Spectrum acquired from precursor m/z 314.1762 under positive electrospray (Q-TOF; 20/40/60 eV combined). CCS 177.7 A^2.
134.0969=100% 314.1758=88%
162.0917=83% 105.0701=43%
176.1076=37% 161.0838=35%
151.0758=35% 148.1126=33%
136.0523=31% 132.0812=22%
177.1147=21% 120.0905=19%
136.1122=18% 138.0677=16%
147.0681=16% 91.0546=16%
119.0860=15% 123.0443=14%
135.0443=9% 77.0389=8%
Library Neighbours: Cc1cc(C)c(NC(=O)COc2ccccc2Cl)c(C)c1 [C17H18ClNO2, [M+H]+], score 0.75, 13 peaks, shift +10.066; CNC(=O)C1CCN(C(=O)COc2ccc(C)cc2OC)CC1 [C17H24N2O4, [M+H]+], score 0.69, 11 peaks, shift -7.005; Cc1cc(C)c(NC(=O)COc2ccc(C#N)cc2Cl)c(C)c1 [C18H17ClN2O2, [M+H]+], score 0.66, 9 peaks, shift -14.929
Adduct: [M+H]+
Formula: C19H23NO3
Precursor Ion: C19H24NO3+
Groups: amide; methoxy; benzene ring
Smiles: COc1cc(C)ccc1OCC(=O)N(C)c1ccc(C)cc1C
Name: N-(2,4-dimethylphenyl)-2-(2-methoxy-4-methylphenoxy)-N-methylacetamide
